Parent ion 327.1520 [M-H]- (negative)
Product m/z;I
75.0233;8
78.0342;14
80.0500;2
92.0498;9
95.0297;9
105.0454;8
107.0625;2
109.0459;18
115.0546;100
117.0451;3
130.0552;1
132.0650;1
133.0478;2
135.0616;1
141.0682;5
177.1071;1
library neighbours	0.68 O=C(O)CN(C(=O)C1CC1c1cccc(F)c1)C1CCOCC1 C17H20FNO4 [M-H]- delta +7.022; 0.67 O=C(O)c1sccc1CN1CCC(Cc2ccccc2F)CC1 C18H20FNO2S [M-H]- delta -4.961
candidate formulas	C19H21FN2O2 (+1.7 ppm), C15H30Cl2O3 (+6.3 ppm), C14H24N4O3S (+7.2 ppm); 41 CHNOPSFCl formulas within 10 ppm
formula	C19H21FN2O2
fragments	115.0546 C9H7-; 109.0459 C7H6F-; 105.0454 C6H5N2-; 95.0297 C6H4F-; 92.0498 C6H6N-; 78.0342 C5H4N-; 75.0233 C6H3-
groups	carboxylic acid, tertiary amine, benzene ring, pyridine, piperidine, aryl fluoride
smiles	c1ccc(C(=O)O)c(CN2CCCCC2Cc2ccccc2F)n1
name	2-({2-[(2-fluorophenyl)methyl]piperidin-1-yl}methyl)pyridine-3-carboxylic acid
instrument	Bruker timsTOF Pro 2
collision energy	60 eV
ccs	177.9
